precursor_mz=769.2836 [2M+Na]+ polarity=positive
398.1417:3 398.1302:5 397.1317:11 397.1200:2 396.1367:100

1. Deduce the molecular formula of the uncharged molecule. C19H23N3O3S
2. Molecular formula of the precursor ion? C38H46N6NaO6S2+
3. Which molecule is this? 1-(3-methoxy-5-methylthiophene-2-carbonyl)-N-(5-methylpyridin-2-yl)piperidine-3-carboxamide
4. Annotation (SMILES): COc1cc(C)sc1C(=O)N1CCCC(C(=O)Nc2ccc(C)cn2)C1
5. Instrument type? Bruker timsTOF Pro 2
6. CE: 40 eV
7. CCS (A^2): 267.0
